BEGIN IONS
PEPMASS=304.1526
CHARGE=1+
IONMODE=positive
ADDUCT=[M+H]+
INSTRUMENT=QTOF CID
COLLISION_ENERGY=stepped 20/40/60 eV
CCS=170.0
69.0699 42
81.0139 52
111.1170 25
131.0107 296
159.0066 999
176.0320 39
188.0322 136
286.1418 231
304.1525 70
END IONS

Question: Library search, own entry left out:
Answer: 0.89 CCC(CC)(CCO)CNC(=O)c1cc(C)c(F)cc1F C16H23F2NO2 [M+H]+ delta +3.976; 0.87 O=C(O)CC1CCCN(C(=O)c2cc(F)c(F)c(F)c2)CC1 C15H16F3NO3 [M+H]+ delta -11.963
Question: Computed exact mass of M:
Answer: 303.1446
Question: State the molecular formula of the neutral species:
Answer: C15H20F3NO2
Question: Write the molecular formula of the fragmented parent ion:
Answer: C15H21F3NO2+
Question: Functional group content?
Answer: amide; alcohol; benzene ring; aryl fluoride
Question: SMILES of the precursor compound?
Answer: CC(C)CC(CCO)CNC(=O)c1cc(F)c(F)c(F)c1
Question: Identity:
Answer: 3,4,5-trifluoro-N-[4-hydroxy-2-(2-methylpropyl)butyl]benzamide
